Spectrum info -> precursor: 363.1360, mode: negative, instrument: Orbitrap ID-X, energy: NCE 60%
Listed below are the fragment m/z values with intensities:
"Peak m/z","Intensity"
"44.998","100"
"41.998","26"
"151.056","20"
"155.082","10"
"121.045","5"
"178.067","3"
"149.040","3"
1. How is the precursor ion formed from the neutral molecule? [M+HCOO]-
2. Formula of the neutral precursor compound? C17H19FN2O3
3. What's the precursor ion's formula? C18H20FN2O5-
4. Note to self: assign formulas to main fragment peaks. 155.082 C7H11N2O2-, 121.045 C8H6F-, 41.998 CNO-
5. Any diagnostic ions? 41.998 = cyanate
6. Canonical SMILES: Cc1c(CNC(=O)C2CCN(C)C(=O)C2)oc2ccc(F)cc12
7. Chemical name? N-[(5-fluoro-3-methyl-1-benzofuran-2-yl)methyl]-1-methyl-2-oxopiperidine-4-carboxamide
